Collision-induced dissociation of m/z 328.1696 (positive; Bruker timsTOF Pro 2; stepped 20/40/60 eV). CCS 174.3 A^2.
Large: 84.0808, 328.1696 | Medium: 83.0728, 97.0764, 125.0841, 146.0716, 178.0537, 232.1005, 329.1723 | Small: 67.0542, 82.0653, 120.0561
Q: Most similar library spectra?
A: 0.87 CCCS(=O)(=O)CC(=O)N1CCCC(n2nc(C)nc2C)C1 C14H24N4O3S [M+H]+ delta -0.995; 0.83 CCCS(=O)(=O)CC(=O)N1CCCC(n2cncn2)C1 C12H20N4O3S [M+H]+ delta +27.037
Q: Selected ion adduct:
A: [M+H]+
Q: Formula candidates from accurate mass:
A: C23H21NO (0.0 ppm), C15H25N3O3S (+2.0 ppm), C13H27F2N3S2 (+2.7 ppm), C9H26N7O2PS (+5.2 ppm); 35 CHNOPSFCl formulas within 10 ppm
Q: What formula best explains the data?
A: C15H25N3O3S
Q: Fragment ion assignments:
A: 232.1005 C10H18NO3S+, 146.0716 C8H8N3+, 97.0764 C5H9N2+, 84.0808 C5H10N+, 83.0728 C5H9N+
Q: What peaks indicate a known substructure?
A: 84.0808 = tetrahydropyridinium (piperidine type)
Q: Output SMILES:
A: CCCS(=O)(=O)CC(=O)N1CCCC(n2ccnc2CC)C1
